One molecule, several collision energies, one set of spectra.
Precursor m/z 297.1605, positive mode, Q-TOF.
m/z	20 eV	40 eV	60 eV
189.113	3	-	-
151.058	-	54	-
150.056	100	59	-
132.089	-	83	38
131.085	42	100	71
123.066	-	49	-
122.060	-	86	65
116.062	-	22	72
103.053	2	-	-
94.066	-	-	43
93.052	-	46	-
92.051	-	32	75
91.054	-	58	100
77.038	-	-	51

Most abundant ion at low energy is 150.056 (C8H8NO2+); at high energy it is 91.054 (C7H7+).
{"adduct": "[M+H]+", "fragments": "150.056 C8H8NO2+, 131.085 C10H11+, 123.066 C7H9NO+, 122.060 C7H8NO+, 116.062 C9H8+, 94.066 C6H8N+, 91.054 C7H7+, 77.038 C6H5+", "formula": "C18H20N2O2", "smiles": "N(C(=O)Cn1cccc(C)c1=O)C1CCCc2ccccc21", "name": "2-(3-methyl-2-oxo-1,2-dihydropyridin-1-yl)-N-(1,2,3,4-tetrahydronaphthalen-1-yl)acetamide"}
